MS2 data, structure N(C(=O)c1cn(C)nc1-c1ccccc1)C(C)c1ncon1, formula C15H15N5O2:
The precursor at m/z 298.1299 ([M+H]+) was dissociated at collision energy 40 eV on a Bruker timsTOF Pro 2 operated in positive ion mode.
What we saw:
82.029/3 | 103.054/2
104.049/5 | 116.050/9
128.050/2 | 130.029/3
130.066/4 | 142.053/10
144.045/13 | 157.077/3
159.092/4 | 185.071/100
Collision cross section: 170.6
